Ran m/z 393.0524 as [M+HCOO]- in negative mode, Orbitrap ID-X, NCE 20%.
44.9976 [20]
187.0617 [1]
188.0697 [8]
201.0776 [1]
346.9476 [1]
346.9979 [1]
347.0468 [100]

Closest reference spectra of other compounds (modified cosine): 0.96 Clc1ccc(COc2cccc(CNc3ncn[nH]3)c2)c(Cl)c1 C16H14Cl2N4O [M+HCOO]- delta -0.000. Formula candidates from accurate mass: C16H14Cl2N4O (-0.8 ppm), C20H10F2N2S (+2.6 ppm), C13H20Cl2F2O2S (+3.7 ppm), C17H9ClN6O (+4.5 ppm); 66 CHNOPSFCl formulas within 5 ppm. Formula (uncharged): C16H14Cl2N4O. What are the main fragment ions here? 347.0468 C16H13Cl2N4O-; 188.0697 C9H8N4O-. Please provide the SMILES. Clc1cccc(Cl)c1COc1cccc(CNc2ncn[nH]2)c1.
